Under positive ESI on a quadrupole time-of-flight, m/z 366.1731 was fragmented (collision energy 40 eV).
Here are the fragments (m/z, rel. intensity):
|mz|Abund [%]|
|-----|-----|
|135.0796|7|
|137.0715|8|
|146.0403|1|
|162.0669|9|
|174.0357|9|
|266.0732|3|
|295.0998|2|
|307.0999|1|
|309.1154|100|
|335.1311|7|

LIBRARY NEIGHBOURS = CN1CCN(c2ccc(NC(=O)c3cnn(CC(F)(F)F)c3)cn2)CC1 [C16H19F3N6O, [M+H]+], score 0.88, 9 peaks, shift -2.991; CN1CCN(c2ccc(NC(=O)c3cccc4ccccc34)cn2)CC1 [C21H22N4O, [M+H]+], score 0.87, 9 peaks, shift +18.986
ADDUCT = [M+H]+
NEUTRAL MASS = 365.1652
CANDIDATE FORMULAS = C20H20FN5O (+1.7 ppm), C16H25F2NO6 (+2.3 ppm), C11H27Cl2F2N7 (-4.1 ppm), C15H23N7O2S (+6.7 ppm); 59 CHNOPSFCl formulas within 10 ppm
FORMULA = C20H20FN5O
FRAGMENTS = 335.1311 C19H16FN4O+; 309.1154 C17H14FN4O+; 266.0732 C15H9FN3O+; 174.0357 C10H5FNO+; 162.0669 C8H8N3O+
RDBE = 13
SMILES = CN1CCN(c2ccc(NC(=O)c3cc(F)c4ncccc4c3)cn2)CC1
